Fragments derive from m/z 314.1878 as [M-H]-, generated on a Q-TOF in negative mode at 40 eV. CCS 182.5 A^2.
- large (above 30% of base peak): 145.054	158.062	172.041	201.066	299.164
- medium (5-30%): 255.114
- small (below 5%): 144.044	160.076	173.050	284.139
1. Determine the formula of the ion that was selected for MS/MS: C18H24N3O2-
2. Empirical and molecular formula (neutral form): C18H25N3O2
3. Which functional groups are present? amide, methoxy, tertiary amine, benzene ring, indole
4. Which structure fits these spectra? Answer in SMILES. COc1ccc2[nH]c(C)c(C(=O)NCC(C3CC3)N(C)C)c2c1
